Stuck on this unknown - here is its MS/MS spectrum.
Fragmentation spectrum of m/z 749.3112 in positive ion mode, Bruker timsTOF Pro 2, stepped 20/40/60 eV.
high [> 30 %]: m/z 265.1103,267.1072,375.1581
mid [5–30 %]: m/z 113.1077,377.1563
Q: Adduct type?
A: [2M+H]+
Q: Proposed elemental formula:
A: C19H23ClN4O2
Q: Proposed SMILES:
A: CC(c1nc(C2CC2)no1)N1CCN(C(=O)Cc2ccccc2Cl)CC1
